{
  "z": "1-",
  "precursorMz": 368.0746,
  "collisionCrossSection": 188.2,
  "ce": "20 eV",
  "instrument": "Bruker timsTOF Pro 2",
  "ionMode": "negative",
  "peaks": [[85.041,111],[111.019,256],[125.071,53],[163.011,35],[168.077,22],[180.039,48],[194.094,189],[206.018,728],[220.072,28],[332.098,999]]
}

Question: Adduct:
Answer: [M+Cl]-
Question: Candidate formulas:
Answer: C12H14F3N5O3 (+1.0 ppm), C9H19Cl2F2N7 (+1.5 ppm), C10H20FNO10 (-5.8 ppm); 66 CHNOPSFCl formulas within 10 ppm
Question: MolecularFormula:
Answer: C12H14F3N5O3
Question: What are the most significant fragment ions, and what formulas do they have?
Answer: 332.098 C12H13F3N5O3-; 206.018 C6H3F3N3O2-; 194.094 C9H12N3O2-; 111.019 C4H3N2O2-; 85.041 C3H5N2O-
Question: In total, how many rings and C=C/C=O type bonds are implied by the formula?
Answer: 7
Question: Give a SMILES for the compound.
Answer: FC(F)(F)c1noc(C(C)NC(=O)Nc2cc(C(C)C)on2)n1
